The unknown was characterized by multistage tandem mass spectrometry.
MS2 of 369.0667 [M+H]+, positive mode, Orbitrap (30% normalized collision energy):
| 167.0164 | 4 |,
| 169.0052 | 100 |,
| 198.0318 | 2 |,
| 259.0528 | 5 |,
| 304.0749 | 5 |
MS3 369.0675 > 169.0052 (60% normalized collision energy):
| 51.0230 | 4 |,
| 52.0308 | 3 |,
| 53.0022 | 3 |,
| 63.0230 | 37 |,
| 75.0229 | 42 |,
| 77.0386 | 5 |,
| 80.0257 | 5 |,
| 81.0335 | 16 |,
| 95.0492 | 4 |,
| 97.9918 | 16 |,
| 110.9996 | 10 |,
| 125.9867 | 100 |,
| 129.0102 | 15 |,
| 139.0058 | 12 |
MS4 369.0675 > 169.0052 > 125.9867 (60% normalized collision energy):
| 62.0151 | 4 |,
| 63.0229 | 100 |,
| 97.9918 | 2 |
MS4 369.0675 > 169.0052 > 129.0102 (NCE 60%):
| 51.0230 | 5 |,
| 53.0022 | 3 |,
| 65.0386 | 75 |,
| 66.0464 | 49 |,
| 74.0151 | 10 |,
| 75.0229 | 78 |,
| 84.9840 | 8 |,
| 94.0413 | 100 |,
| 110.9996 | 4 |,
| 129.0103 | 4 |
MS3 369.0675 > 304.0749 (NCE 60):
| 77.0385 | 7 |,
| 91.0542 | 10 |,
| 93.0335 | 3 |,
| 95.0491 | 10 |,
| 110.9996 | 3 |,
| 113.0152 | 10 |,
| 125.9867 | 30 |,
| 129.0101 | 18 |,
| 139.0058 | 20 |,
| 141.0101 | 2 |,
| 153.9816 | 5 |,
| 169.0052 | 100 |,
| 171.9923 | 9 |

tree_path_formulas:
C16H18ClN2O4S+ -(C8H12N2O2S)-> C8H6ClO2+ -(C2H3O)-> C6H3ClO+
C16H18ClN2O4S+ -(C8H12N2O2S)-> C8H6ClO2+ -(C2O)-> C6H6ClO+
Give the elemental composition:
C16H17ClN2O4S
Class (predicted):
Benzenesulfonamides
Assigned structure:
COc1ccc(Cl)cc1C(=O)NCCc1ccc(S(N)(=O)=O)cc1
